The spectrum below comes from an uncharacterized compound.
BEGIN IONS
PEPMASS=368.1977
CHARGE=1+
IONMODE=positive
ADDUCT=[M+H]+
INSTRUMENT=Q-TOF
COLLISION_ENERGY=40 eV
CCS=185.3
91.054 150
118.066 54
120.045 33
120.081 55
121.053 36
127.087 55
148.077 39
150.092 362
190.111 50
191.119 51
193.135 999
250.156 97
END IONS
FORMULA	C21H25N3O3
NAME	N-{2-[4-(2-methoxyphenyl)piperazin-1-yl]-2-oxoethyl}-2-phenylacetamide
SMILES	COc1ccccc1N1CCN(C(=O)CNC(=O)Cc2ccccc2)CC1
